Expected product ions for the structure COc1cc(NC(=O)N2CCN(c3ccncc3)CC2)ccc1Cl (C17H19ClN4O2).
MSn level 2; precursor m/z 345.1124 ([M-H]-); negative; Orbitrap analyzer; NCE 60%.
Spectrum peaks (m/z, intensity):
#mz|I(rel)
93.0453|100
107.0610|18
162.1030|15
